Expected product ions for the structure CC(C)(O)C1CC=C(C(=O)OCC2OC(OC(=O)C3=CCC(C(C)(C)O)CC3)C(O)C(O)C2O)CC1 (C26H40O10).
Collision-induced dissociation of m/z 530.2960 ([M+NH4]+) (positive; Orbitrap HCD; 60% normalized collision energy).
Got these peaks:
m/z=59.0489 int=60 ann=C3H7O+,
m/z=67.0540 int=52 ann=C5H7+,
m/z=69.0332 int=95 ann=C4H5O+,
m/z=79.0540 int=206 ann=C6H7+,
m/z=81.0332 int=201 ann=C5H5O+,
m/z=81.0696 int=325 ann=C6H9+,
m/z=85.0281 int=67 ann=C4H5O2+,
m/z=91.0540 int=47 ann=C7H7+,
m/z=93.0333 int=86 ann=C6H5O+,
m/z=93.0696 int=582 ann=C7H9+,
m/z=97.0282 int=92 ann=C5H5O2+,
m/z=105.0696 int=45 ann=C8H9+,
m/z=107.0490 int=40 ann=C7H7O+,
m/z=109.0283 int=95 ann=C6H5O2+,
m/z=111.0439 int=119 ann=C6H7O2+,
m/z=121.1010 int=531 ann=C9H13+,
m/z=131.0855 int=46 ann=C10H11+,
m/z=149.0961 int=999 ann=C10H13O+,
m/z=167.1069 int=135 ann=C10H15O2+,
m/z=293.1393 int=35 ann=C16H21O5+
